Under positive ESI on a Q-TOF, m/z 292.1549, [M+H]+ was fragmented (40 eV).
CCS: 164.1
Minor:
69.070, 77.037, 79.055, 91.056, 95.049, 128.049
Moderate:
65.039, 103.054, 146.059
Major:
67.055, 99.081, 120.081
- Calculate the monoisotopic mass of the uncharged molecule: 291.1471
- Fragment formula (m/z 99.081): C6H11O+
- MolecularFormula: C16H21NO4
- functional_groups: carboxylic acid, amide, methoxy, benzene ring
- Structure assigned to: 2-{[1-(methoxymethyl)cyclobutyl]formamido}-3-phenylpropanoic acid
- Suggested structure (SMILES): COCC1(C(=O)NC(Cc2ccccc2)C(=O)O)CCC1
